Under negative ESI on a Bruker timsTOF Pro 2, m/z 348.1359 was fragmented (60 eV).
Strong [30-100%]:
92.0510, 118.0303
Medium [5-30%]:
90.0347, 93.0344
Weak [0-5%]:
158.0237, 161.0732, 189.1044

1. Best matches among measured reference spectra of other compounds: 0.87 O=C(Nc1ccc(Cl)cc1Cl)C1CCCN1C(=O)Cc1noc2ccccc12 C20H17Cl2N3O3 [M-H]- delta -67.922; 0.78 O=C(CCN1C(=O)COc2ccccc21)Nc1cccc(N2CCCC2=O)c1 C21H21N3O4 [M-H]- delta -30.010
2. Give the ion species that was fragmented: [M-H]-
3. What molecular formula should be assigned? C20H19N3O3
4. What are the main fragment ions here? 189.1044 C11H13N2O-, 118.0303 C7H4NO-, 93.0344 C6H5O-, 92.0510 C6H6N-, 90.0347 C6H4N-
5. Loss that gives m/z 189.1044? C9H5NO2
6. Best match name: 1-[2-(1,2-benzoxazol-3-yl)acetyl]-N-phenylpyrrolidine-2-carboxamide
7. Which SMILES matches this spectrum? O=C(Nc1ccccc1)C1CCCN1C(=O)Cc1noc2ccccc12
